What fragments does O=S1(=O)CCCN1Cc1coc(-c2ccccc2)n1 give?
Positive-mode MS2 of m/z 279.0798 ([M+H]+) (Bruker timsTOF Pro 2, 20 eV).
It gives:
103.055 = 18; 130.065 = 22 "C9H8N+"; 158.061 = 100 "C10H8NO+"; 279.080 = 16 "C13H15N2O3S+"
CCS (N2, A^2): 157.4
